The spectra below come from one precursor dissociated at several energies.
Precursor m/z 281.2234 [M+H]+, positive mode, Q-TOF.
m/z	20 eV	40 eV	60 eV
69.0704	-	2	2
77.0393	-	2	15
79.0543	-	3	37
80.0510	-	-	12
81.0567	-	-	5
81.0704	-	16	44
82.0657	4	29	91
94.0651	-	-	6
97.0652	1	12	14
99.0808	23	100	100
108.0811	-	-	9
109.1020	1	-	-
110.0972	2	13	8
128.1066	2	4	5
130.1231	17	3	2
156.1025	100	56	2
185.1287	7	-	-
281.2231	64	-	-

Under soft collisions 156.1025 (C8H14NO2+) leads; under hard collisions 99.0808 (C6H11O+) leads.
Fragments: 156.1025 C8H14NO2+; 130.1231 C7H16NO+; 110.0972 C7H12N+; 99.0808 C6H11O+; 97.0652 C6H9O+; 82.0657 C5H8N+; 81.0704 C6H9+; 80.0510 C5H6N+
Formula: C16H28N2O2
Smiles: CN(CC1CCOCC1)C(=O)NCC(C1CC1)C1CC1
